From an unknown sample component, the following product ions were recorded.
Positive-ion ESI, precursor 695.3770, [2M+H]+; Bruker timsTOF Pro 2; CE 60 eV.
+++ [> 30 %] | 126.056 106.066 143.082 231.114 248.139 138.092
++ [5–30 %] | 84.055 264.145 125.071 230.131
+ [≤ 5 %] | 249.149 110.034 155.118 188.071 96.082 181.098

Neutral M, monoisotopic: 347.1845. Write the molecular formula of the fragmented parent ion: C36H51N6O8+. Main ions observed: 248.139 C13H18N3O2+; 231.114 C13H15N2O2+; 143.082 C6H11N2O2+; 126.056 C6H8NO2+; 125.071 C6H9N2O+; 106.066 C7H8N+. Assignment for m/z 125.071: C6H9N2O+. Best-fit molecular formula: C18H25N3O4. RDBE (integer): 8. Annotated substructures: amide; lactam; carbamate; benzene ring. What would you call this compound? tert-butyl N-{2-[(5-oxo-1-phenylpyrrolidin-3-yl)formamido]ethyl}carbamate. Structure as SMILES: C1C(C(=O)NCCNC(=O)OC(C)(C)C)CC(=O)N1c1ccccc1.
